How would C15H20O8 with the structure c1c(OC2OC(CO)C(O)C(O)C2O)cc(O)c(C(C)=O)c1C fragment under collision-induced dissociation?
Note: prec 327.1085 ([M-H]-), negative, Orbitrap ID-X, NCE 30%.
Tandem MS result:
123.045   5%
165.056   100%
